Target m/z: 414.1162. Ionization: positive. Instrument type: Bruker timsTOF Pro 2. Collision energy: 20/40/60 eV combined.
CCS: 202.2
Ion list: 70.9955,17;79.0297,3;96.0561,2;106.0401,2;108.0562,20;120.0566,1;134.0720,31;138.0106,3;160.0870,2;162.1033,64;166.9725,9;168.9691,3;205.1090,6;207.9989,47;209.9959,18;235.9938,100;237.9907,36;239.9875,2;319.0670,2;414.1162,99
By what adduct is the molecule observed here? [M+H]+
Assigned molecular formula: C20H20ClN5OS
2D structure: Cc1nc(-c2cccc(Cl)c2)sc1C(=O)NC1CCCN(c2ncccn2)C1
